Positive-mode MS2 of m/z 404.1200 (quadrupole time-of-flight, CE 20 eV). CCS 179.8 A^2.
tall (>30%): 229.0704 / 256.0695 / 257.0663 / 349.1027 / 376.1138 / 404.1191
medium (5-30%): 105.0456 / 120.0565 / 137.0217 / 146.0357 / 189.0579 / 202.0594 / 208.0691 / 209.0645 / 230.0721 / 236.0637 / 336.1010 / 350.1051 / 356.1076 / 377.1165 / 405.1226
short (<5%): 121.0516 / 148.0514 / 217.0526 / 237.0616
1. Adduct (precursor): [M+H]+
2. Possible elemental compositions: C16H12F3N9O (+2.6 ppm), C29H13N3 (+4.4 ppm), C14H22F4N3O2PS (+5.2 ppm), C16H23ClF4NO2P (+9.0 ppm), C12H22F5NO6S (+9.7 ppm); 163 CHNOPSFCl formulas within 10 ppm
3. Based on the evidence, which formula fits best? C16H12F3N9O
4. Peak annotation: 257.0663 C10H8F3N4O+; 256.0695 C11H9F3N3O+; 229.0704 C9H8F3N4+
5. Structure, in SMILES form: FC(F)(F)C1(c2nc(-c3ccccn3)no2)CCN(c2nccn3nnnc23)C1
